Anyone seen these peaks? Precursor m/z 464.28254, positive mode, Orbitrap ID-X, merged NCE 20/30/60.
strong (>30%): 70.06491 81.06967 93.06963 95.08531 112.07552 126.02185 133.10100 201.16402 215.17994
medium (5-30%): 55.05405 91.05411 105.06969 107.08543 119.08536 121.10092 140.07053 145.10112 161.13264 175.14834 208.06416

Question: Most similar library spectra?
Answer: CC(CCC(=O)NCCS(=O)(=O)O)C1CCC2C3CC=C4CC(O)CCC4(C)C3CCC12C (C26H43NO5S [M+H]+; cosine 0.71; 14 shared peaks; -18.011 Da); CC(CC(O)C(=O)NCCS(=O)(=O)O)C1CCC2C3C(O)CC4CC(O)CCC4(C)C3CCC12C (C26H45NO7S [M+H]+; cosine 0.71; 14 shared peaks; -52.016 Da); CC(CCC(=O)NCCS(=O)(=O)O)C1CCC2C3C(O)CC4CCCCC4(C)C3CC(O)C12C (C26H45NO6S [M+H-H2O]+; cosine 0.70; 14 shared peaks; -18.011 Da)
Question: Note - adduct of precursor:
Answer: [M+H-2H2O]+
Question: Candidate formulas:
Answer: C18H41N7O9 (-0.4 ppm), C26H45NO6S (-0.7 ppm), C24H45ClF3N3S (-2.2 ppm), C26H42FNO7 (+3.7 ppm); 52 CHNOPSFCl formulas within 5 ppm
Question: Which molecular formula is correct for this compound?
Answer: C26H45NO6S
Question: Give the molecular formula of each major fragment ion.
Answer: 201.16402 C15H21+; 126.02185 C2H8NO3S+; 112.07552 C6H10NO+; 81.06967 C6H9+; 70.06491 C4H8N+
Question: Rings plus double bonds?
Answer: 5
Question: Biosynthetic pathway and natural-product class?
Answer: Terpenoids > Steroids > Cholane steroids
Question: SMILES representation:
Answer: OC1CC2CC(O)CCC2(C)C2CCC3(C)C(C(C)CCC(=O)NCCS(=O)(=O)O)CCC3C12
Question: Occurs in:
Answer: Homo sapiens
